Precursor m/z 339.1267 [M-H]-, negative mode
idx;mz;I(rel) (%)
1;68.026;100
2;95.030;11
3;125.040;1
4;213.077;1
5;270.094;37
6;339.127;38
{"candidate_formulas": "C18H17FN4O2 (+1.2 ppm), C17H22ClFN2O2 (-4.1 ppm), C18H22F2O2S (+9.2 ppm); 59 CHNOPSFCl formulas within 10 ppm", "formula": "C18H17FN4O2", "fragments": "270.094 C16H13FNO2-, 95.030 C6H4F-, 68.026 C2H2N3-", "groups": "amide; methoxy; benzene ring; aryl fluoride", "smiles": "COc1ccc(F)cc1C(=O)NC(Cn1cncn1)c1ccccc1", "name": "5-fluoro-2-methoxy-N-[1-phenyl-2-(1H-1,2,4-triazol-1-yl)ethyl]benzamide", "instrument": "Bruker timsTOF Pro 2", "collision_energy": "20/40/60 eV combined", "ccs": "178.4"}
